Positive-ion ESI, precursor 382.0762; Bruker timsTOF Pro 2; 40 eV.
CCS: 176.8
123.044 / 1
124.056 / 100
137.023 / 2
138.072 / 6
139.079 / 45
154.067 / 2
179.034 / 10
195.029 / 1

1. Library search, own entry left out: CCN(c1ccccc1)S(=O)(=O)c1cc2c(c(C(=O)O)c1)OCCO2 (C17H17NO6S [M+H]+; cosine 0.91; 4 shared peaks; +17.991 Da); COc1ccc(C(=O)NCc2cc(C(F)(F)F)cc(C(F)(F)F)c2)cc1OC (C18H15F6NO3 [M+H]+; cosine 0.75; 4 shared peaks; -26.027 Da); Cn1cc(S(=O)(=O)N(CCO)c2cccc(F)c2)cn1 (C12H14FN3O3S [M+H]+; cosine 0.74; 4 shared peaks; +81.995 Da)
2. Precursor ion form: [M+H]+
3. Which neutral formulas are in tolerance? C18H12FN5O2S (-1.7 ppm), C17H16FNO6S (+1.8 ppm), C23H9F2N3O (-6.4 ppm), C15H15F4NO4S (+8.2 ppm); 156 CHNOPSFCl formulas within 10 ppm
4. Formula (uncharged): C17H16FNO6S
5. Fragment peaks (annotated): 179.034 C9H7O4+; 138.072 C8H9FN+; 124.056 C7H7FN+
6. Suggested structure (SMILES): CCN(c1cccc(F)c1)S(=O)(=O)c1cc2c(c(C(=O)O)c1)OCCO2
